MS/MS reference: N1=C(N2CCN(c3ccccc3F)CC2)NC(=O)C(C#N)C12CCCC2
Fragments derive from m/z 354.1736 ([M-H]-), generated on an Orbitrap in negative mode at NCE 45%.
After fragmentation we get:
{"moz": [65.9978,107.0606,110.0402,41.9980,106.0653,40.0187,354.1715,176.0816,202.0970],
 "ab": [100,19,17,6,5,4,2,2,2]}
